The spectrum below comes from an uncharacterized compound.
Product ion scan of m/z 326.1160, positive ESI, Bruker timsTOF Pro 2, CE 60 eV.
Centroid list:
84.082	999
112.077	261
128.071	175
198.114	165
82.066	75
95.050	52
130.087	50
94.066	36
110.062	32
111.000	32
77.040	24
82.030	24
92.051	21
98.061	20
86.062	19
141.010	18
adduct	[M+H]+
formula	C16H20ClNO4
smiles	c1ccc(OCCCC(=O)N2CCCC(C(=O)O)C2)c(Cl)c1
